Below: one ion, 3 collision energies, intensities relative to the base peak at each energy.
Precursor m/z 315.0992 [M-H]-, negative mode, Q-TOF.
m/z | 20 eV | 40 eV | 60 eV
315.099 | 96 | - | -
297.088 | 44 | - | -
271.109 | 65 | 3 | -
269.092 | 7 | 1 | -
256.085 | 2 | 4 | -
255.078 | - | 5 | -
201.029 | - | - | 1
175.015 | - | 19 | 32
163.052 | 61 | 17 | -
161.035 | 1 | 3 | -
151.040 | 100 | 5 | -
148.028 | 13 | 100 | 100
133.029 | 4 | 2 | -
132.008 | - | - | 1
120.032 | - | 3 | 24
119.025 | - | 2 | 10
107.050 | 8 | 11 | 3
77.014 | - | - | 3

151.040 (C8H7O3-) is most intense at low collision energy but is overtaken by 148.028 (C7H4N2O2-) at high collision energy.
fragments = 297.088 C16H13N2O4-; 271.109 C15H15N2O3-; 175.015 C8H3N2O3-; 163.052 C8H7N2O2-; 151.040 C8H7O3-; 148.028 C7H4N2O2-; 107.050 C7H7O-
formula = C16H16N2O5
smiles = Cn1c(=O)oc2cc(NC(=O)C3CC=CCC3C(=O)O)ccc21
